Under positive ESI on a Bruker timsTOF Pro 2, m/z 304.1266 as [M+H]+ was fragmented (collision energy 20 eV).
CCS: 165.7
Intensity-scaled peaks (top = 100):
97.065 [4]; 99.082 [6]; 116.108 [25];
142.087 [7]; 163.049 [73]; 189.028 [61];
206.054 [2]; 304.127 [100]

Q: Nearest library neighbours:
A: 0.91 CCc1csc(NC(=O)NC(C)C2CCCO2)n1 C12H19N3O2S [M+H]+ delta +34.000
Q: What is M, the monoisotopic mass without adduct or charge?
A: 303.1195
Q: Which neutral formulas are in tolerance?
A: C13H16F3N3O2 (-0.5 ppm), C11H21F3NO3P (-5.9 ppm), C19H14FN3 (+7.1 ppm), C13H19F2N3OS (-7.8 ppm); 33 CHNOPSFCl formulas within 10 ppm
Q: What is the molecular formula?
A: C13H16F3N3O2
Q: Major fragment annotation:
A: 189.028 C7H4F3N2O+, 163.049 C6H6F3N2+, 142.087 C7H12NO2+, 116.108 C6H14NO+, 99.082 C6H11O+, 97.065 C6H9O+
Q: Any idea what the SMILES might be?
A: CC1(CNC(=O)Nc2ccc(C(F)(F)F)nc2)CCOC1
Q: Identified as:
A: 3-[(3-methyloxolan-3-yl)methyl]-1-[6-(trifluoromethyl)pyridin-3-yl]urea
